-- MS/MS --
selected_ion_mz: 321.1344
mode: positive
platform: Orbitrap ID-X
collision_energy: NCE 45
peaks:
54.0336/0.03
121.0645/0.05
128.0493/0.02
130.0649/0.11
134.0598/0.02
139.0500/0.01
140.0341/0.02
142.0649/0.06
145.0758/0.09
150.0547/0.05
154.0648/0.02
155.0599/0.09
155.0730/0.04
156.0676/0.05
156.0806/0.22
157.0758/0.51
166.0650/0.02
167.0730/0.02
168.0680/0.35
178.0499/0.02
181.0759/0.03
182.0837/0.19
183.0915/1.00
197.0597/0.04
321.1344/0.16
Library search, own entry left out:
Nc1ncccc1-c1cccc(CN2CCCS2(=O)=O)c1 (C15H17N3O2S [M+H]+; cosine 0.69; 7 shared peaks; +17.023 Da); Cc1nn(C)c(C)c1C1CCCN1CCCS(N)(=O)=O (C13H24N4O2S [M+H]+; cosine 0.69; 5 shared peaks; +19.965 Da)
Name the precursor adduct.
[M+H]+
Neutral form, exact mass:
320.1273
What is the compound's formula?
C18H16N4O2
Canonical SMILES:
NC(=O)c1cc(OC2CN(c3ccnc4ccccc34)C2)ccn1
